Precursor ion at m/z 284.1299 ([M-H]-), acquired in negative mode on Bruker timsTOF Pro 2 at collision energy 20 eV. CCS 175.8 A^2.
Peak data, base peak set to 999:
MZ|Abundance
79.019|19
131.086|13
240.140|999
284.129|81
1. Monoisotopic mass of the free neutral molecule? 285.1365
2. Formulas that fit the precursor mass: C17H19NO3 (+2.4 ppm), C9H23N3O5S (+4.7 ppm), C15H16FN5 (-6.3 ppm), C12H19F4NO2 (+7.0 ppm); 23 CHNOPSFCl formulas within 10 ppm
3. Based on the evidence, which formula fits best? C17H19NO3
4. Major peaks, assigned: 240.140 C16H18NO-
5. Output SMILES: O=C(O)c1occc1CN1CCC(c2ccccc2)CC1
